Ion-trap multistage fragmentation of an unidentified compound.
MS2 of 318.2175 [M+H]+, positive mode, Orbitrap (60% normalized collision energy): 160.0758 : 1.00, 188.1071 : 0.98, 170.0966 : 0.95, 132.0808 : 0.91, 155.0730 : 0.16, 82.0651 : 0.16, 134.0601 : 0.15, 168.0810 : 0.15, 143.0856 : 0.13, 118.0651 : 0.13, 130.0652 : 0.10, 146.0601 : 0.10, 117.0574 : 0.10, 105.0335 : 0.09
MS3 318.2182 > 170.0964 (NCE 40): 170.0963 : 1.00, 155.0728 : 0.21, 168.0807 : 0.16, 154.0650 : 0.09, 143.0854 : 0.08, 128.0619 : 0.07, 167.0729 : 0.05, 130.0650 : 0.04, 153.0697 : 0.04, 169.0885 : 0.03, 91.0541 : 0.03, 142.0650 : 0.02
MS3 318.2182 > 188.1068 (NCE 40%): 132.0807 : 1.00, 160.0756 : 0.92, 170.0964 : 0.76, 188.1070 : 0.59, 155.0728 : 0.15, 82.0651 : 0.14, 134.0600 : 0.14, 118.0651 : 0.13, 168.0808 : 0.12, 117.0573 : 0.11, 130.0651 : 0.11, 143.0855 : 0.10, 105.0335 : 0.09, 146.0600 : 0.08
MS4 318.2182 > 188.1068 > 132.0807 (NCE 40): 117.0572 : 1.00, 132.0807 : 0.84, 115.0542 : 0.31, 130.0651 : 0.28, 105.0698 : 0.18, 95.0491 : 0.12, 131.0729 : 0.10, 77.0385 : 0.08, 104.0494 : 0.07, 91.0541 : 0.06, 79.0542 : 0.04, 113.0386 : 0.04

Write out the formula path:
C18H28N3O2+ -(C6H16N2O2)-> C12H12N+
C18H28N3O2+ -(C6H14N2O)-> C12H14NO+ -(C3H4O)-> C9H10N+
Question: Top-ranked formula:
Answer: C18H27N3O2
Question: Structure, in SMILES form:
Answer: CN1CCOC(CNC(=O)c2ccccc2N2CCCCC2)C1
